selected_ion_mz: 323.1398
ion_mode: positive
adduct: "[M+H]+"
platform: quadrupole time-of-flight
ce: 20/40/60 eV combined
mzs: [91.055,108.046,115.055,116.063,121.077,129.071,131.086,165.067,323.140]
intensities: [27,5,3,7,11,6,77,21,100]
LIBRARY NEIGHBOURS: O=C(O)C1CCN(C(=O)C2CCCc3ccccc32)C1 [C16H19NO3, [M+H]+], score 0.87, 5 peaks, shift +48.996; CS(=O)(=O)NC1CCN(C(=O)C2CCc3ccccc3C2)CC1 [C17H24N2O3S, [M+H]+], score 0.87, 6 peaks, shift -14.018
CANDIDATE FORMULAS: C19H18N2O3 (+2.4 ppm), C9H19FN8O2S (-3.3 ppm), C12H23N2O6P (+9.8 ppm); 47 CHNOPSFCl formulas within 10 ppm
FORMULA: C19H18N2O3
FRAGMENTS: 165.067 C8H9N2O2+; 131.086 C10H11+; 121.077 C7H9N2+; 116.063 C9H8+; 91.055 C7H7+
GROUPS: amide, benzene ring
SMILES: Cn1c(=O)oc2cc(NC(=O)C3CCCc4ccccc43)ccc21
NAME: N-(3-methyl-2-oxo-2,3-dihydro-1,3-benzoxazol-6-yl)-1,2,3,4-tetrahydronaphthalene-1-carboxamide
